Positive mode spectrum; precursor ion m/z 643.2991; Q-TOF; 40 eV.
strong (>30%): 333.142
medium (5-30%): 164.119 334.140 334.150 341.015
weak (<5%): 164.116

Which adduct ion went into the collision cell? [2M+Na]+
Monoisotopic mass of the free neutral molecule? 310.1542
Give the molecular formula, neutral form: C16H18N6O
Main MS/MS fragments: 333.142 C16H18N6NaO+, 164.119 C9H14N3+
Q: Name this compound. 2-(5-{[2-(1-methyl-1H-pyrazol-4-yl)pyrrolidin-1-yl]methyl}-1,2,4-oxadiazol-3-yl)pyridine
2D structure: Cn1cc(C2CCCN2Cc2nc(-c3ccccn3)no2)cn1
